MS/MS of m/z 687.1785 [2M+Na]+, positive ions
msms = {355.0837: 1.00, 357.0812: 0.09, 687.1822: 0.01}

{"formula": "C15H16N4O3S", "fragments": "355.0837 C15H16N4NaO3S+", "instrument": "Bruker timsTOF Pro 2", "collision_energy": "20 eV", "ccs": "257.6"}
